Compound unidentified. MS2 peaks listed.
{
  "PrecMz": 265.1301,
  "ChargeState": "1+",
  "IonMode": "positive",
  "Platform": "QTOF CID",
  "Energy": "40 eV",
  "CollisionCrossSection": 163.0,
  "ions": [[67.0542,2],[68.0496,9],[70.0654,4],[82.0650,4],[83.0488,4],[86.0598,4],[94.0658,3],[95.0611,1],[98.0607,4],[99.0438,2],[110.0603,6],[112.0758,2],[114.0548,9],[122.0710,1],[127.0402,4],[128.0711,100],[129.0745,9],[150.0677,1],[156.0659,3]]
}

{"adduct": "[M+H]+", "precursor_ion": "C12H17N4O3+", "fragments": "128.0711 C6H10NO2+; 114.0548 C5H8NO2+; 110.0603 C6H8NO+; 98.0607 C5H8NO+; 86.0598 C4H8NO+; 82.0650 C5H8N+; 70.0654 C4H8N+; 68.0496 C4H6N+", "diagnostic_ions": "70.0654 = pyrrolinium (proline/pyrrolidine immonium)", "formula": "C12H16N4O3", "rdbe": "7", "groups": "carboxylic acid, amide, pyrrolidine", "smiles": "O=C(O)C1CCN(C(=O)Cn2cc(C3CC3)nn2)C1"}
